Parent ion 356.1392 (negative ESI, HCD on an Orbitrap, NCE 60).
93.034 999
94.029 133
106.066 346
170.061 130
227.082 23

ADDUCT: [M-H]-
CANDIDATE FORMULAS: C22H19N3O2 (-3.5 ppm), C11H24FN5O5S (-4.9 ppm), C16H24ClF4NO (-5.0 ppm); 34 CHNOPSFCl formulas within 5 ppm
FORMULA: C22H19N3O2
SMILES: CN(Cc1cc2ccccc2[nH]1)C(=O)c1cnccc1Oc1ccccc1
